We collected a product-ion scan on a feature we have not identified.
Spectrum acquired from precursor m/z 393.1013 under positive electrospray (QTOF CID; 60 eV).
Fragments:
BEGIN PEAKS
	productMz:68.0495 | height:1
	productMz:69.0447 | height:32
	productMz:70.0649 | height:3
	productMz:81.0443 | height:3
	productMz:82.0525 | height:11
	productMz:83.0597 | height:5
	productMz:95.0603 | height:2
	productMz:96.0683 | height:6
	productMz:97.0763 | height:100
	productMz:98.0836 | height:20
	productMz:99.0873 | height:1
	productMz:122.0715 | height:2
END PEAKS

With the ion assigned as [M+H]+, the free molecule has mass 393.1013 - 1.0073 = 392.0940.
Of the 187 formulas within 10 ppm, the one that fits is C15H16F4N4O2S (+2.6 ppm, RDBE 8).
Observed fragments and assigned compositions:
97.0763 C5H9N2+, loss of C10H8F4N2O2S
96.0683 C5H8N2+, loss of C10H9F4N2O2S
82.0525 C4H6N2+, loss of C11H11F4N2O2S
69.0447 C3H5N2+, loss of C12H12F4N2O2S
The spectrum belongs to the C15H16F4N4O2S compound S(=O)(=O)(c1cc(C(F)(F)F)ccc1F)N1CCN(C)C(c2ncc[nH]2)C1.
Configuration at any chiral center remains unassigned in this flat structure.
